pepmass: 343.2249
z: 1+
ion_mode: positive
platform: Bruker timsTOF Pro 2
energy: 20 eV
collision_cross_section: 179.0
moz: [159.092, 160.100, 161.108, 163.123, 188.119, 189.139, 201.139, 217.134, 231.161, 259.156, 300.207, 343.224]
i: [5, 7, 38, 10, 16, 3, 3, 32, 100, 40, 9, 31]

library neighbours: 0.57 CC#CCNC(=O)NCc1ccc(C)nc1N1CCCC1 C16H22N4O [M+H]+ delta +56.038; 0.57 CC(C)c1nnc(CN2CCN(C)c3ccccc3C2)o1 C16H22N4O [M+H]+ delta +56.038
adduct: [M+H]+
candidate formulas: C20H29F3O (+1.7 ppm), C18H26N6O (+2.4 ppm), C23H28F2 (+5.0 ppm), C17H30N2O5 (+6.3 ppm), C11H31N6O4P (+9.3 ppm); 25 CHNOPSFCl formulas within 10 ppm
formula: C18H26N6O
groups: amide; aniline nitrogen; benzene ring; piperazine
smiles: CC(C(=O)N1CCN(c2ccccc2)CC1)n1nnnc1C(C)(C)C
